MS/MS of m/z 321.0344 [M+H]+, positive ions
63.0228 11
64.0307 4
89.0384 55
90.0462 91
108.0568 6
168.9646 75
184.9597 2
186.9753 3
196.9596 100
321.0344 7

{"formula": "C13H13BrN4O", "smiles": "n1ccnn1C1CN(C(=O)c2cccc(Br)c2C)C1", "instrument": "Orbitrap ID-X, MSn scans merged into one pseudo-MS2", "collision_energy": "stepped or merged NCE 20/30/40/60"}
